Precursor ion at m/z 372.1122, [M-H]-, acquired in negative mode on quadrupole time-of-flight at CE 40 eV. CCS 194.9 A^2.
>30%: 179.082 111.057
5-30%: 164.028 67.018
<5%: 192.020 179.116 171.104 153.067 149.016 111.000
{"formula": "C19H20ClN3O3", "precursor_ion": "C19H19ClN3O3-", "smiles": "O=C(NC1CCc2c(Cl)cccc21)N1CCN(C(=O)c2ccco2)CC1", "name": "N-(4-chloro-2,3-dihydro-1H-inden-1-yl)-4-(furan-2-carbonyl)piperazine-1-carboxamide"}
